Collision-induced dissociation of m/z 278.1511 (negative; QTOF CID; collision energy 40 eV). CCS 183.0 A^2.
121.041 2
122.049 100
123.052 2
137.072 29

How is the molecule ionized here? [M-H]-. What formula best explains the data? C14H21N3O3. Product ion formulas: 137.072 C7H9N2O-, 122.049 C6H6N2O-. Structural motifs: urea; pyridine. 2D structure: Cc1cc(=O)n(C)cc1NC(=O)NC(C)C1CCCO1.
